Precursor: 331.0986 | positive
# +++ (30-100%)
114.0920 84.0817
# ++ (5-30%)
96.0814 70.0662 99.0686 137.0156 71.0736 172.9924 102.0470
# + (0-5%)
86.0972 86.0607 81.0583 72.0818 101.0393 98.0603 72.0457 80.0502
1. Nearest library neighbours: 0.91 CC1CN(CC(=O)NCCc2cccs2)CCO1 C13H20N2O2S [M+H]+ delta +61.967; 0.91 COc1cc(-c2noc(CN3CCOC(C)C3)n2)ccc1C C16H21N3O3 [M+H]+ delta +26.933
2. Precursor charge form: [M+H]+
3. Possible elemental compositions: C10H17ClF2N4O4 (+2.1 ppm), C15H20Cl2N2O2 (+3.5 ppm), C18H18O4S (-3.8 ppm), C11H18N6O2S2 (-5.9 ppm), C8H19FN6O3S2 (-9.3 ppm); 78 CHNOPSFCl formulas within 10 ppm
4. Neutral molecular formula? C15H20Cl2N2O2
5. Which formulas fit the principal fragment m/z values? 114.0920 C6H12NO+, 99.0686 C5H9NO+, 96.0814 C6H10N+, 84.0817 C5H10N+, 70.0662 C4H8N+
6. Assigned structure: CC1CN(CC(=O)NCCc2ccc(Cl)cc2Cl)CCO1
7. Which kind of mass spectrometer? Bruker timsTOF Pro 2
8. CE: 60 eV
